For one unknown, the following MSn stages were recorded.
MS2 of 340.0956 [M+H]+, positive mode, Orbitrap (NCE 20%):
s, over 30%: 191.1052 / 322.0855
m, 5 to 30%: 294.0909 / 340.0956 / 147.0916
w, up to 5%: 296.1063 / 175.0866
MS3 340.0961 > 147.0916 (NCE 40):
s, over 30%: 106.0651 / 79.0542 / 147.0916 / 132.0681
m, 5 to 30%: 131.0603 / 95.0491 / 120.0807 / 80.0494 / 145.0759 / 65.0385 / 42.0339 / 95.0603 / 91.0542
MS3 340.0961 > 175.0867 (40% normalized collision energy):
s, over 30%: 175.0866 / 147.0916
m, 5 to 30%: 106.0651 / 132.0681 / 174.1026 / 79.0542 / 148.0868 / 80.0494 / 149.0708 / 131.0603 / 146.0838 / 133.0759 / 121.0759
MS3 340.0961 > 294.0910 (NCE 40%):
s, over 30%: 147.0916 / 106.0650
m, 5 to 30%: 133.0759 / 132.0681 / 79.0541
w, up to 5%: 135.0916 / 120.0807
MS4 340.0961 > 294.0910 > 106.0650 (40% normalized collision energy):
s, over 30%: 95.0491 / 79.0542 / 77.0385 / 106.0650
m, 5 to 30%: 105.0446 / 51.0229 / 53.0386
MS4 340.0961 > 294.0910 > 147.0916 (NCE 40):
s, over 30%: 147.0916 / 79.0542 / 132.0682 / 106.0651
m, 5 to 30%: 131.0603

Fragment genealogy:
C14H18N3O5S+ -(C5H7NO5S)-> C9H11N2+
C14H18N3O5S+ -(C4H7NO4S)-> C10H11N2O+
C14H18N3O5S+ -(CH2O2)-> C13H16N3O3S+ -(C6H8N2O3S)-> C7H8N+
C14H18N3O5S+ -(CH2O2)-> C13H16N3O3S+ -(C4H5NO3S)-> C9H11N2+
Formula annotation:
C14H17N3O5S
SMILES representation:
Cn1cc(C(=O)O)c(C2CCCN(S(=O)(=O)c3ccoc3)C2)n1
